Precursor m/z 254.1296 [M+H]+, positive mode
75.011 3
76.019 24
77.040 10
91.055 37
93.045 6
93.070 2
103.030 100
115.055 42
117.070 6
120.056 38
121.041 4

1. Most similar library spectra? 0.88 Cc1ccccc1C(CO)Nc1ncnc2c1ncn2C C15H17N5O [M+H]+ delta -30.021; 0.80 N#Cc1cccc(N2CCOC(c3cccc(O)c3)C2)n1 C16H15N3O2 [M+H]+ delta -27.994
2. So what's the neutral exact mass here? 253.1215
3. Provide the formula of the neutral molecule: C15H15N3O
4. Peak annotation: 120.056 C6H6N3+, 117.070 C9H9+, 115.055 C9H7+, 103.030 C6H3N2+, 93.045 C5H5N2+, 91.055 C7H7+, 77.040 C6H5+, 76.019 C5H2N+
5. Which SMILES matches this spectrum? CC(CO)(Nc1ccc(C#N)cn1)c1ccccc1
6. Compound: 6-[(1-hydroxy-2-phenylpropan-2-yl)amino]pyridine-3-carbonitrile
7. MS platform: Bruker timsTOF Pro 2
8. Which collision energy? 60 eV
9. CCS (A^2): 160.8
